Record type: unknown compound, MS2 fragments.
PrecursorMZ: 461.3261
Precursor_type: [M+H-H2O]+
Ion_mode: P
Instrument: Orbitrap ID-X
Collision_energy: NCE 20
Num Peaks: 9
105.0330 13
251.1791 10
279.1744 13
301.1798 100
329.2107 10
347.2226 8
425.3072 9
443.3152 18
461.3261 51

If [M+H-H2O]+ is correct, the neutral compound is 461.3261 + 17.0033 = 478.3294 Da.
Entry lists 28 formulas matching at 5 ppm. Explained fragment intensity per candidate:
C28H46O6 -0.1 ppm, 83%
C26H48F2O3S +0.3 ppm, 75%
C19H40F2N10O2 -2.1 ppm, 34%
C29H42N4O2 -2.9 ppm, 34%
Best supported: C28H46O6, mass error -0.1 ppm, RDBE 6.
Sub-formulas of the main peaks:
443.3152 C28H43O4+, loss of water (H2O)
347.2226 C21H31O4+, loss of C7H14O
329.2107 C21H29O3+, loss of C7H16O2
301.1798 C19H25O3+, loss of C9H20O2
105.0330 C7H5O+, loss of C21H40O4
Match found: C28H46O6 / CC(C)C(C)CC(O)C(C)(O)C1CCC2(O)C3=CC(=O)C4CC(O)C(O)CC4(C)C3CCC12C
